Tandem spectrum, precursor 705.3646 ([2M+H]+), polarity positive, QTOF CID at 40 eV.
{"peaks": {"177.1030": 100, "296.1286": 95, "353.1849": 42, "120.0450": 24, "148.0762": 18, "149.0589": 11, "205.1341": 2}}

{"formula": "C21H24N2O3", "smiles": "CCOc1ccccc1CCC(=O)Nc1cccc(C(=O)NC2CC2)c1"}
